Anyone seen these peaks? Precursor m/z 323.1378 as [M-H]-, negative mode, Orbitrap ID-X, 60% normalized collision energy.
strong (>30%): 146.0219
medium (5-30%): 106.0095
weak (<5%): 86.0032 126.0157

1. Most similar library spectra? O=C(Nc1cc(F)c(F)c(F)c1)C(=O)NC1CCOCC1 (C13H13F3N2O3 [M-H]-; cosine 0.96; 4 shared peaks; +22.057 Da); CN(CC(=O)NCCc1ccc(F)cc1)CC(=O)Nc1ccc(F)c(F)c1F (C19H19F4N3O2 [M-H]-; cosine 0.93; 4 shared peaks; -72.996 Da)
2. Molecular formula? C17H19F3N2O
3. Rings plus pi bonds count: 8
4. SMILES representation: O=C(Nc1ccc(F)c(F)c1F)NC12CC3CC(CC(C3)C1)C2
